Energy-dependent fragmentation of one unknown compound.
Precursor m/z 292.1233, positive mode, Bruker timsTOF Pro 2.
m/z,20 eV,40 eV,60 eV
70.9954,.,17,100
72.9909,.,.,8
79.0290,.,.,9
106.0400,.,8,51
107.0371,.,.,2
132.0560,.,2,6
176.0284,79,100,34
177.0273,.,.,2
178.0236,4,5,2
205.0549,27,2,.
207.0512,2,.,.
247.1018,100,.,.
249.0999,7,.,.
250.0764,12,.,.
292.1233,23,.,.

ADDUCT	[M+H]+
FRAGMENTS	250.0764 C10H12N5OS+, 247.1018 C12H15N4S+, 205.0549 C9H9N4S+, 176.0284 C8H6N3S+
FORMULA	C13H17N5OS
NAME	2-[(propan-2-yl)({[2-(pyrimidin-2-yl)-1,3-thiazol-4-yl]methyl})amino]acetamide
SMILES	c1(-c2ncccn2)nc(CN(CC(N)=O)C(C)C)cs1
